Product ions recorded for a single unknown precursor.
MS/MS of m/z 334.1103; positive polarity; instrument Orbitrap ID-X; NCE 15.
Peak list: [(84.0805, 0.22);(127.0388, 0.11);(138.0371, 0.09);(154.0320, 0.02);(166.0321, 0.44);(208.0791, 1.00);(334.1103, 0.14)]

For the [M+H]+ case the neutral comes to 334.1103 - 1.0073 = 333.1030 Da.
35 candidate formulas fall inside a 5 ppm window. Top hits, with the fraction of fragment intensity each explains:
C15H21F2NOS2 -0.7 ppm, 100%
C17H19NO4S -1.4 ppm, 100%
C11H20N5O3PS +1.7 ppm, 100%
C10H16FN7O3S +3.3 ppm, 100%
C14H20FNO5S -4.8 ppm, 100%
Tie-break: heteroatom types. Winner C17H19NO4S (-1.4 ppm, RDBE 9); runner-up C15H21F2NOS2 needs more element kinds.
How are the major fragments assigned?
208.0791 C11H14NOS+, loss of C6H6O3
166.0321 C8H8NOS+, loss of C9H12O3
138.0371 C7H8NS+, loss of C10H12O4
127.0388 C6H7O3+, loss of C11H13NOS
84.0805 C5H10N+, loss of C12H10O4S; tetrahydropyridinium (piperidine type)
Compound: Cc1cc(OC2CCN(C(=O)Cc3ccsc3)CC2)cc(=O)o1; Formula: C17H19NO4S
